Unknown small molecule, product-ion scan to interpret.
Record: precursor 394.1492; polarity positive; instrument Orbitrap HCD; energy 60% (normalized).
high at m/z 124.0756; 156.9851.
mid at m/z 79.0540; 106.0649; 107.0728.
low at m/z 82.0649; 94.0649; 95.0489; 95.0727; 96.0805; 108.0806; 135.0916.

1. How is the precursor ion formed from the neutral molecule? [M+H]+
2. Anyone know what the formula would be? C20H22ClF2N3O
3. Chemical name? Befiradol
4. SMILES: Cc1ccc(CNCC2(F)CCN(C(=O)c3ccc(F)c(Cl)c3)CC2)nc1
